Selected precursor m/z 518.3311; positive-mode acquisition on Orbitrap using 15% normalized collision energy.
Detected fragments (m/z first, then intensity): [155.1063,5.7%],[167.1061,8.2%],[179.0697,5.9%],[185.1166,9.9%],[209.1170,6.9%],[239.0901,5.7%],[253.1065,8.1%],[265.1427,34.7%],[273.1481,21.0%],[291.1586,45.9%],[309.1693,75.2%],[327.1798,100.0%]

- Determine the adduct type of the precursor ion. [M+NH4]+
- Neutral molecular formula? C26H44O9
- Best-matching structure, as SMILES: CC(=CC(=O)OCCCCCCCCC(=O)O)CC1OCC(CC2OC2C(C)C(C)O)C(O)C1O
- Which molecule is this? Mupirocin
- Where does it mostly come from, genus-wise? Pseudomonas
